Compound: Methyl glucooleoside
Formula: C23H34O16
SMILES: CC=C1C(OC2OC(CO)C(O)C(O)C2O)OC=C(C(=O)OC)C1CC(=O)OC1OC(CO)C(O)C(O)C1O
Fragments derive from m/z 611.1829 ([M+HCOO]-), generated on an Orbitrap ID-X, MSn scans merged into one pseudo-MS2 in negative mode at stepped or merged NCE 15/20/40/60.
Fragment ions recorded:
59.0135,64.8 [C2H3O2-] 68.9980,7.3 [C3HO2-] 69.0343,9.2 [C4H5O-] 71.0136,27.6 [C3H3O2-] 89.0243,15.9 [C3H5O3-] 101.0242,22.0 [C4H5O3-] 113.0243,8.0 [C5H5O3-] 119.0350,7.9 [C4H7O4-]
161.0457,6.5 [C6H9O5-] 179.0560,28.0 [C6H11O6-] 223.0605,23.4 [C11H11O5-] 403.1225,100.0 [C17H23O11-]
